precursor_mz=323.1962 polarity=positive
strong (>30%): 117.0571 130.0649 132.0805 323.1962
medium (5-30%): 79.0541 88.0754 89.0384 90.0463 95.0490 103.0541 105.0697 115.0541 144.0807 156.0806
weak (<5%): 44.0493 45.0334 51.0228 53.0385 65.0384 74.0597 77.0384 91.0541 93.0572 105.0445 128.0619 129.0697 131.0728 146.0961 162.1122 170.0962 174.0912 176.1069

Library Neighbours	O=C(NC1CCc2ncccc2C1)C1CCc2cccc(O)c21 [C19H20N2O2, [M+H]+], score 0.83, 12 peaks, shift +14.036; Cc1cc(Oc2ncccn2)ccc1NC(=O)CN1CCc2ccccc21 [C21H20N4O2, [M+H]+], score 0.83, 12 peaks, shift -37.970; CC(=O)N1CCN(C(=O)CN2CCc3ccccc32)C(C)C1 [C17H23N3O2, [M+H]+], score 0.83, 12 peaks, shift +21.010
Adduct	[M+H]+
Candidate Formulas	C17H26N2O4 (-1.0 ppm), C17H32ClFS (-2.5 ppm), C17H29ClF2O (+4.4 ppm), C14H27FN2O5 (-4.6 ppm); 12 CHNOPSFCl formulas within 5 ppm
Formula	C17H26N2O4
Fragments	132.0805 C9H10N+, 130.0649 C9H8N+, 117.0571 C8H7N+
Smiles	COCC(O)CN(CCO)CC(O)Cn1ccc2ccccc21
Name	1-[(2-HYDROXY-3-METHOXYPROPYL)(2-HYDROXYETHYL)AMINO]-3-(1H-INDOL-1-YL)PROPAN-2-OL
Instrument	Orbitrap ID-X, MSn scans merged into one pseudo-MS2
Collision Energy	NCE 20/30/40/60 merged
